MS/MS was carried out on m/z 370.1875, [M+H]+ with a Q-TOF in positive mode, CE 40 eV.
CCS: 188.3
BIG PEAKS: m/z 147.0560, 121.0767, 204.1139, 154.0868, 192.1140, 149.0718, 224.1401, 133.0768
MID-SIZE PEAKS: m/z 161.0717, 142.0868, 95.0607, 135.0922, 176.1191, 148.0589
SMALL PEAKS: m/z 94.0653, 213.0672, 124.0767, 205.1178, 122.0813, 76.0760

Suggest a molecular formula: C19H23N5O3
Write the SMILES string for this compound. COCCN1C(=O)CC(CNc2nc3ccccc3o2)C1c1cnn(C)c1
